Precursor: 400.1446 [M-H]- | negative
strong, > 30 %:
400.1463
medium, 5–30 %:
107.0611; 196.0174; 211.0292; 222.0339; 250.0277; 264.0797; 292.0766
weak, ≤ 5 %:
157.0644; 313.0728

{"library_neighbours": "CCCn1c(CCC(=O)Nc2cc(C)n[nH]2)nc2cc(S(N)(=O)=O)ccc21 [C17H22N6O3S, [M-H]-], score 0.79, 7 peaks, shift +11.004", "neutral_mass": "401.1522", "formula": "C19H23N5O3S", "precursor_ion": "C19H22N5O3S-", "fragments": "292.0766 C13H14N3O3S-; 264.0797 C12H14N3O2S-; 250.0277 C10H8N3O3S-; 222.0339 C9H8N3O2S-; 196.0174 C7H6N3O2S-; 107.0611 C6H7N2-", "smiles": "CCCn1c(CCC(=O)Nc2ccc(C)cn2)nc2cc(S(N)(=O)=O)ccc21", "instrument": "Bruker timsTOF Pro 2", "collision_energy": "20/40/60 eV combined", "ccs": "202.4"}
